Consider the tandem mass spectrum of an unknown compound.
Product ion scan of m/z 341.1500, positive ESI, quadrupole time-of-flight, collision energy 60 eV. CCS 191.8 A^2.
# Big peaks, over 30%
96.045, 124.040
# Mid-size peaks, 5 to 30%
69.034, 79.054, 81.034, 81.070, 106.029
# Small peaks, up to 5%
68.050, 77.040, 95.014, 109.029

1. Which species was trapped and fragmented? [M+H]+
2. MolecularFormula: C19H20N2O4
3. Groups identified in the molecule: amide; alcohol; nitrile; benzene ring; furan
4. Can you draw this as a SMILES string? N#Cc1cccc(OCc2ccoc2C(=O)NC2CCC(O)CC2)c1
